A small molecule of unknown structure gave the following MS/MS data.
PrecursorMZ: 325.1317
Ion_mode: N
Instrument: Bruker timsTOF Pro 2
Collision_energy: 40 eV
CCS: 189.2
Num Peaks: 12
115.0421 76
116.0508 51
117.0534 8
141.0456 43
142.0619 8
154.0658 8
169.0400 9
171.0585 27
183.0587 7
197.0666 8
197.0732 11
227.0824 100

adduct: [M-H]-
neutral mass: 326.1379
precursor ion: C17H17N4O3-
fragments: 227.0824 C13H11N2O2-; 171.0585 C10H7N2O-; 141.0456 C9H5N2-; 116.0508 C8H6N-; 115.0421 C5H7O3-
formula: C17H18N4O3
rdbe: 11
groups: amide, benzene ring, indole, pyrazole
smiles: Cn1cc(OC2COCC2NC(=O)c2ccc3[nH]ccc3c2)cn1
